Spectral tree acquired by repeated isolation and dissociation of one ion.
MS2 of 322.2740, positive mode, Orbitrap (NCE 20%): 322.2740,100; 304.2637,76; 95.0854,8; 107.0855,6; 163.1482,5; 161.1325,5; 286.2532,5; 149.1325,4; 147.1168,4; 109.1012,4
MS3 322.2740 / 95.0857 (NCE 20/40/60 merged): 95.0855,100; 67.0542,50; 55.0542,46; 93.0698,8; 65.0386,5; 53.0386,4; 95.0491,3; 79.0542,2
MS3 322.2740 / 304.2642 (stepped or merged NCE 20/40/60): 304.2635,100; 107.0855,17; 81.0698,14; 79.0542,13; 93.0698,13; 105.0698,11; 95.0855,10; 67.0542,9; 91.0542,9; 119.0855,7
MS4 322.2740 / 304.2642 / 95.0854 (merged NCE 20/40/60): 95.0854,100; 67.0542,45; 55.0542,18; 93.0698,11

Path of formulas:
C20H36NO2+, minus C13H25NO2 gives C7H11+
C20H36NO2+, minus H2O gives C20H34NO+, minus C13H23NO gives C7H11+
Q: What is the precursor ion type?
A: [M+H]+
Q: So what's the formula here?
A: C20H35NO2
Q: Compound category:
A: Organic oxygen compounds / Organooxygen compounds
Q: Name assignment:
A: rosiptor
Q: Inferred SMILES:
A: C=C1CCC2C(CN)C(C3(C)CCC(O)CC3CO)CCC12C
